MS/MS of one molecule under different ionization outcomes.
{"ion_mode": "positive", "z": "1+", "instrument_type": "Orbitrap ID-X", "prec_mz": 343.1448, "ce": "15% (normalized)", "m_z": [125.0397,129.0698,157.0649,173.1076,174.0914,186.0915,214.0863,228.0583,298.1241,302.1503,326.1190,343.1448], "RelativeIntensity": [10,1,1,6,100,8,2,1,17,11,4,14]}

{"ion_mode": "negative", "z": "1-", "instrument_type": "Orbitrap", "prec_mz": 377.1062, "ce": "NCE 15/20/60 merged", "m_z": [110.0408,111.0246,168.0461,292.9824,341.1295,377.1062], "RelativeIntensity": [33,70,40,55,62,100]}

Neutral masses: 342.1375 from 343.1448 as [M+H]+; 342.1368 from 377.1062 as [M+Cl]-.
1. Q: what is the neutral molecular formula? C19H19FN2O3
2. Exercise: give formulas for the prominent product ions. from the [M+H]+ precursor, 298.1241 C18H17FNO2+, 186.0915 C12H12NO+, 174.0914 C11H12NO+, 173.1076 C11H13N2+, 125.0397 C7H6FO+
3. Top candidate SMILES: O=C(COc1ccc(F)cc1)NC1CCC(=O)NC1c1ccccc1
